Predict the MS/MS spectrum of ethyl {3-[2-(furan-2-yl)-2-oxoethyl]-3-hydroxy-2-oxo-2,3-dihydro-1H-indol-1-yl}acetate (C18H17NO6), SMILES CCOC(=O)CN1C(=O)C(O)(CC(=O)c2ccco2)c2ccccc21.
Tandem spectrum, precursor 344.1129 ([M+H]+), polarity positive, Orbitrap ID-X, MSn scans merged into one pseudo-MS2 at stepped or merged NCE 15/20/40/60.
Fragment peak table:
53.0022 (3, C3HO+), 53.0385 (3, C4H5+), 67.0177 (4, C4H3O+), 81.0334 (16, C5H5O+), 95.0126 (100, C5H3O2+), 154.0650 (3), 167.0729 (2), 184.0756 (2, C12H10NO+), 196.0756 (5, C13H10NO+), 211.0628 (3, C13H9NO2+), 224.0707 (11, C14H10NO2+), 252.0655 (7, C15H10NO3+), 284.0919 (8, C16H14NO4+), 326.1023 (8, C18H16NO5+)
